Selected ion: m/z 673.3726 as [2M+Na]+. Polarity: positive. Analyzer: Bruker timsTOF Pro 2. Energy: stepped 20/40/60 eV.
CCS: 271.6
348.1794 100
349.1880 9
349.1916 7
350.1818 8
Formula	C18H23N5O
Fragments	348.1794 C18H23N5NaO+
